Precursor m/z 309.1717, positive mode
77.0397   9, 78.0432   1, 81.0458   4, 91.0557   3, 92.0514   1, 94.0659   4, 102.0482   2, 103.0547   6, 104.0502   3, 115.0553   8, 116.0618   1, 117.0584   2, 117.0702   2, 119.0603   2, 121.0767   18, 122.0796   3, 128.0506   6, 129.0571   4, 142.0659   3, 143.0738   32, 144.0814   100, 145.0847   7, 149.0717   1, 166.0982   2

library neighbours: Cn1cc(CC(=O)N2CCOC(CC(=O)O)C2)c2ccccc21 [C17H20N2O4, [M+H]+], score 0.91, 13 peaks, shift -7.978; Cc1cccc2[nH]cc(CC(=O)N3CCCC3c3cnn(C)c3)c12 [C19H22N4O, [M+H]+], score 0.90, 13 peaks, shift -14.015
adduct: [M+H]+
neutral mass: 308.1637
formula: C18H20N4O
smiles: c1(CNC(=O)C2CCn3cncc3C2)ccc2[nH]c(C)cc2c1
name: N-[(2-methyl-1H-indol-5-yl)methyl]-5H,6H,7H,8H-imidazo[1,5-a]pyridine-7-carboxamide
instrument: Bruker timsTOF Pro 2
collision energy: 60 eV
ccs: 174.4
